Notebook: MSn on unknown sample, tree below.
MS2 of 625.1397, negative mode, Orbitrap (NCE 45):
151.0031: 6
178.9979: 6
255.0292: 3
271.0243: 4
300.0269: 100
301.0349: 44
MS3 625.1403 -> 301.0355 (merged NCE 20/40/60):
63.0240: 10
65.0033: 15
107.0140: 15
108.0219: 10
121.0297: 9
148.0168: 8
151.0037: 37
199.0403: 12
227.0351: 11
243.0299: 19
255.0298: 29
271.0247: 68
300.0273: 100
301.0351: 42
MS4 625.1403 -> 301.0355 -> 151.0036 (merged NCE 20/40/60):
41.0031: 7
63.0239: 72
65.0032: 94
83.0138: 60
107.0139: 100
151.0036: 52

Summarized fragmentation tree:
C27H29O17- -(C12H20O10)-> C15H9O7-
1. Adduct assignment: [M-H]-
2. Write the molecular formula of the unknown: C27H30O17
3. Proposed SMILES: O=c1c(OC2OC(COC3OC(CO)C(O)C(O)C3O)C(O)C(O)C2O)c(-c2ccc(O)c(O)c2)oc2cc(O)cc(O)c12
4. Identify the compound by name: Quercetin 3-gentiobioside
